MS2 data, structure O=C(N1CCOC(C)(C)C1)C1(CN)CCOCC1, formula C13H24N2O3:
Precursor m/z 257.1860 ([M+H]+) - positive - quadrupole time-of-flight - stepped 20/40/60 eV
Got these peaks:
Mass	RA	ion
116.1073	100	C6H14NO+
257.1870	18	C13H25N2O3+
240.1603	10	C13H22NO3+
97.0652	6	C6H9O+
114.0919	5	C6H12NO+
98.0969	5	C6H12N+
113.0601	4	C6H9O2+
85.0650	4	C5H9O+
142.0866	2	C7H12NO2+
Ion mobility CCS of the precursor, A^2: 161.4
